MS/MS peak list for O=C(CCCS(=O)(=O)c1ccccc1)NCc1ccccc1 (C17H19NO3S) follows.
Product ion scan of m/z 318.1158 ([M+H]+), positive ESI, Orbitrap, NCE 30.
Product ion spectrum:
mass,rel. int.,assignment
229.0532,0.08,
211.0425,0.20,C10H11O3S+
183.0475,0.38,C9H11O2S+
176.1071,0.06,C11H14NO+
141.0006,0.04,C6H5O2S+
108.0807,0.10,C7H10N+
91.0542,1.00,C7H7+
